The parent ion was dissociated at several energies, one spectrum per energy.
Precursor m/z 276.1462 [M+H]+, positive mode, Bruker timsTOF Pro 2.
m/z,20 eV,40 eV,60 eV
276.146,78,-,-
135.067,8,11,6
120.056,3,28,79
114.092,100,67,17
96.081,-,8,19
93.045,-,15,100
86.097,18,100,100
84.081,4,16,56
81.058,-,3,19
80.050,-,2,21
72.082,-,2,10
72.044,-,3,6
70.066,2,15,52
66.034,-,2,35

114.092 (C6H12NO+) dominates at low energy and 93.045 (C5H5N2+) at high energy.
Q: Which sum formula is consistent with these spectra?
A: C13H17N5O2
Q: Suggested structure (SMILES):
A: Cc1cncnc1-c1noc(C2CN(C)CC(C)O2)n1
